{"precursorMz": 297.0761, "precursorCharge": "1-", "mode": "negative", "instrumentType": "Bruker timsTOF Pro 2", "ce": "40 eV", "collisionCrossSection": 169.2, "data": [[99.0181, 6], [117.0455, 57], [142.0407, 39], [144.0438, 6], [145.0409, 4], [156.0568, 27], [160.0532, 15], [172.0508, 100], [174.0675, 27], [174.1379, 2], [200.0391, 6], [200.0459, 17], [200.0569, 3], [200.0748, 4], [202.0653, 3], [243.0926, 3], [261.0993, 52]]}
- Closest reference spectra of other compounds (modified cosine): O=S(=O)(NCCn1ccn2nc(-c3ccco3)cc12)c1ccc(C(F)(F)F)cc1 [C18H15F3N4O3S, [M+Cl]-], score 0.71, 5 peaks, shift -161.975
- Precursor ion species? [M+Cl]-
- What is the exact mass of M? 262.1066
- Assigned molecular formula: C12H14N4O3
- MS2 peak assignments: 261.0993 C12H13N4O3-; 174.0675 C9H8N3O-; 172.0508 C9H6N3O-; 142.0407 C8H4N3-; 117.0455 C7H5N2-
- In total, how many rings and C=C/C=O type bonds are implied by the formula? 8
- Propose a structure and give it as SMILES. O=C(CNC(=O)c1ccc2[nH]ncc2c1)NCCO
